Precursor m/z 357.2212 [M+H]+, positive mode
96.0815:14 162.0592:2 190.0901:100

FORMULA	C18H32N2O3S
FRAGMENTS	190.0901 C8H16NO2S+; 96.0815 C6H10N+
SMILES	C1CCCC1C1CCCN1C(=O)C1CCCN1CCS(=O)(=O)CC
INSTRUMENT	Bruker timsTOF Pro 2
COLLISION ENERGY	40 eV
CCS	185.6
